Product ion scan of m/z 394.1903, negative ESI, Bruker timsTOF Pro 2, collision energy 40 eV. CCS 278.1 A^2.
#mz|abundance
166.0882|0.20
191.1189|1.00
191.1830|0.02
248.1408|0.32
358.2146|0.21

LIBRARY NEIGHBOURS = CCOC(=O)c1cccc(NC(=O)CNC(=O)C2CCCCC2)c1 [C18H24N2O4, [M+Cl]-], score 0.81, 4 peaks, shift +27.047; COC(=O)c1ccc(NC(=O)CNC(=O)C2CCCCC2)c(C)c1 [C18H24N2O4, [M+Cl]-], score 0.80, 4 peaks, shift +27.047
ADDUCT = [M+Cl]-
CANDIDATE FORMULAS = C20H29N3O3 (0.0 ppm), C11H31FN7O3P (-0.3 ppm), C13H29N9OS (-1.9 ppm), C14H30N7O2P (+2.9 ppm); 26 CHNOPSFCl formulas within 10 ppm
FORMULA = C20H29N3O3
SMILES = CCN(CC)C(=O)c1cccc(NC(=O)CNC(=O)C2CCCCC2)c1
